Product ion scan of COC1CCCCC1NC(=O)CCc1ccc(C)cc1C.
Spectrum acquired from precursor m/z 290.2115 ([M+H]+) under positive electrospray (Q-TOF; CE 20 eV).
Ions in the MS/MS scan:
mass, intensity [%], assignment
258.1859, 100.0, C17H24NO+
98.0970, 80.0, C6H12N+
130.1233, 47.0, C7H16NO+
290.2122, 31.1, C18H28NO2+
119.0860, 24.9, C9H11+
178.1232, 15.5, C11H16NO+
161.0968, 10.8, C11H13O+
81.0707, 10.0, C6H9+
Ion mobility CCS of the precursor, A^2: 165.6
